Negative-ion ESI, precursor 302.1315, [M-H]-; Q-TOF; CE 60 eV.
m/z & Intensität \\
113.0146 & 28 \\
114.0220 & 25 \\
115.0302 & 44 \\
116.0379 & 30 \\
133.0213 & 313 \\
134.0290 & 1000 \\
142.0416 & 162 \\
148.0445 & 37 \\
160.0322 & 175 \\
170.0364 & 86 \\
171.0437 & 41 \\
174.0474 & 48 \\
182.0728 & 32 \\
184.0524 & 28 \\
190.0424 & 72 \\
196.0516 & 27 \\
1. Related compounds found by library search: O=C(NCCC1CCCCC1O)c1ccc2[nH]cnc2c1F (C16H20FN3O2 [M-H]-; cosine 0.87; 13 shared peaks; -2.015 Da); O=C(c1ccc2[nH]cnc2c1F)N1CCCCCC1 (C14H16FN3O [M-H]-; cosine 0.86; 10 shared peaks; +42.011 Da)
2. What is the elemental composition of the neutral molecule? C16H18FN3O2
3. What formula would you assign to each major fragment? 190.0424 C9H5FN3O-, 174.0474 C9H5FN3-, 170.0364 C9H4N3O-, 160.0322 C8H3FN3-, 142.0416 C8H4N3-, 134.0290 C7H3FN2-, 133.0213 C7H2FN2-, 115.0302 C7H3N2-
4. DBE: 9
5. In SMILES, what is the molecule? CC1(C2CC2)COCCN1C(=O)c1ccc2[nH]cnc2c1F
